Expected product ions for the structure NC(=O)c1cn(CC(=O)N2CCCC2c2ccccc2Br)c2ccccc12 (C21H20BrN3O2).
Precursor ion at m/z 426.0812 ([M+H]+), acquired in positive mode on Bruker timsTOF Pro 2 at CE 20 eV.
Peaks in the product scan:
{[383.0753,100] [426.0821,54] [409.0546,23] [130.0667,11] [187.0871,3] [201.0666,2]}
Collision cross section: 192.0
